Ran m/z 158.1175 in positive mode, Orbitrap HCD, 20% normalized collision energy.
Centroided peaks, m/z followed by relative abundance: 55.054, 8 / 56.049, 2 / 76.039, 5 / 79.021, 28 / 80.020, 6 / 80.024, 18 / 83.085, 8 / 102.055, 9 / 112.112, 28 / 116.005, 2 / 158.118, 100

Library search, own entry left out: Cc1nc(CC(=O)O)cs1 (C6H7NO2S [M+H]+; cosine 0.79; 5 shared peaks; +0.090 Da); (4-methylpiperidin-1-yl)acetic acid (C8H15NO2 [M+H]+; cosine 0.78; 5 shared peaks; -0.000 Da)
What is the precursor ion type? [M+H]+
What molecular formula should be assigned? C8H15NO2
What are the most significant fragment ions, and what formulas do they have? 112.112 C7H14N+; 102.055 C4H8NO2+; 55.054 C4H7+
Compound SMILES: CC1CCC(C)N1CC(=O)O
